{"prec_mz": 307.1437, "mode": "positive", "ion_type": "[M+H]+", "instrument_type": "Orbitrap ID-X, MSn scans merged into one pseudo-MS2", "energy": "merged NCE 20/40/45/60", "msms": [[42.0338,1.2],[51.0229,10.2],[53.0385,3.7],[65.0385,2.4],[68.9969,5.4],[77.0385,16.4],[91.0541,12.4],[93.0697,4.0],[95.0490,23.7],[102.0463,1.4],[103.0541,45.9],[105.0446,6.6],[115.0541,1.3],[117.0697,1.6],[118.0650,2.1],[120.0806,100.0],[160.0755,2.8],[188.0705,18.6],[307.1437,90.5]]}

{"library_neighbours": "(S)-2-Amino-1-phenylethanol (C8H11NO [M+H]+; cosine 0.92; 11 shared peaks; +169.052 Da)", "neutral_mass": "306.1368", "formula": "C19H18N2O2", "smiles": "c1ccc(C2COC(CC3=NC(c4ccccc4)CO3)=N2)cc1"}
